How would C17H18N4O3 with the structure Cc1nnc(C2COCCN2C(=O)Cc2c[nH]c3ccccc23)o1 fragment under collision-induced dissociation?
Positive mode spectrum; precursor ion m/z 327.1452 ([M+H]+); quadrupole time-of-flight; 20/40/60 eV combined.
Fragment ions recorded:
77.0389(3) [C6H5+]
85.0401(5) [C3H5N2O+]
86.0605(23) [C4H8NO+]
103.0550(4)
130.0662(100) [C9H8N+]
158.0605(2) [C10H8NO+]
170.0932(10) [C7H12N3O2+]
